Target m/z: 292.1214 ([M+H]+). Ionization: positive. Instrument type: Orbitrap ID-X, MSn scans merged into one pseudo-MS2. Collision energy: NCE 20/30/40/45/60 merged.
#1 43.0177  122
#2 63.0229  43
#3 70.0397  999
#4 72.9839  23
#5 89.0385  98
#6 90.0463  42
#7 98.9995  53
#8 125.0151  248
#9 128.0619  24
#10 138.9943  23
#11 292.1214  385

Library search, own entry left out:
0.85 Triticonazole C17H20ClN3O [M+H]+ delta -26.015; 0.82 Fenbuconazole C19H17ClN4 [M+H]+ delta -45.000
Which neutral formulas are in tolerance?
C12H21NO5S (+0.3 ppm), C15H18ClN3O (+1.0 ppm), C14H18N3O2P (+1.6 ppm), C11H19FN3O3P (-2.3 ppm); 14 CHNOPSFCl formulas within 5 ppm
Neutral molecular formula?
C15H18ClN3O
Proposed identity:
Uniconazole
Proposed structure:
CC(C)(C)C(O)C(=Cc1ccc(Cl)cc1)n1cncn1
